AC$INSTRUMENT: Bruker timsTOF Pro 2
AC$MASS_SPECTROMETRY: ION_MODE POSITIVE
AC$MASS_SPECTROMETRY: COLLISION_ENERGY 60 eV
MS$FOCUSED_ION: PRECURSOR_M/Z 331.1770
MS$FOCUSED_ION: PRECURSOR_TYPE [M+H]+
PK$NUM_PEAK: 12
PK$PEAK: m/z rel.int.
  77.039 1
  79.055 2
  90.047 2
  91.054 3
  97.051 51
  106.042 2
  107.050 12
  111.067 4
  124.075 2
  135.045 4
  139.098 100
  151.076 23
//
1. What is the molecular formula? C17H22N4O3
2. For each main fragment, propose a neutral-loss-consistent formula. 151.076 C9H11O2+, 139.098 C6H11N4+, 135.045 C8H7O2+, 107.050 C7H7O+, 97.051 C3H5N4+
3. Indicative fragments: 107.050 = hydroxybenzyl, 91.054 = benzyl/tropylium
4. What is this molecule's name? 3-(3,4-dimethoxyphenyl)-N-{5H,6H,7H,8H-[1,2,4]triazolo[4,3-a]pyridin-3-yl}propanamide
5. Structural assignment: COc1ccc(CCC(=O)Nc2nnc3n2CCCC3)cc1OC
